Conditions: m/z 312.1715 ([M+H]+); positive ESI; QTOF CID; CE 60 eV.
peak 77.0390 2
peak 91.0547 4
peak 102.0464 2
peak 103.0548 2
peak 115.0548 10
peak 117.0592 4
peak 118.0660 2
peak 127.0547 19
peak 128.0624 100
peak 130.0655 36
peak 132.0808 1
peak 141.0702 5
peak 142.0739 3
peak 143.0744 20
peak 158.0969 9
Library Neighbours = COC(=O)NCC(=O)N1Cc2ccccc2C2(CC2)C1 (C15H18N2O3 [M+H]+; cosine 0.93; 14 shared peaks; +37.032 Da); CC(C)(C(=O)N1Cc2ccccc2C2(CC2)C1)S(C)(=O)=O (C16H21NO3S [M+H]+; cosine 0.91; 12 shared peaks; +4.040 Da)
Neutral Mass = 311.1634
Formula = C18H21N3O2
Fragments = 143.0744 C10H9N+, 130.0655 C9H8N+, 128.0624 C10H8+
Diagnostic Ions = 91.0547 = benzyl/tropylium
Groups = urea, benzene ring
Smiles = CCc1noc(C)c1NC(=O)N1Cc2ccccc2C2(CC2)C1
